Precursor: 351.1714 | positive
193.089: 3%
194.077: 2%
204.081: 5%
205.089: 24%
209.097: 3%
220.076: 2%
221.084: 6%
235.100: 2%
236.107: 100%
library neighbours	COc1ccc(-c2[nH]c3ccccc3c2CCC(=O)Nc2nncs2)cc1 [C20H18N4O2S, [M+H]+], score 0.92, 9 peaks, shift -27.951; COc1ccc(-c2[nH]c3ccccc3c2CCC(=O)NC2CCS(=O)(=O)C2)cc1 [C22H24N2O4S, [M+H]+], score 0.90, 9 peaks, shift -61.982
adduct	[M+H]+
neutral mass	350.1630
formula	C21H22N2O3
precursor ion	C21H23N2O3+
fragments	236.107 C16H14NO+, 221.084 C15H11NO+, 205.089 C15H11N+, 204.081 C15H10N+
smiles	COc1ccc(-c2[nH]c3ccccc3c2CCC(=O)N2CCCO2)cc1
name	3-[2-(4-methoxyphenyl)-1H-indol-3-yl]-1-(1,2-oxazolidin-2-yl)propan-1-one
instrument	Bruker timsTOF Pro 2
collision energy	40 eV
ccs	182.2
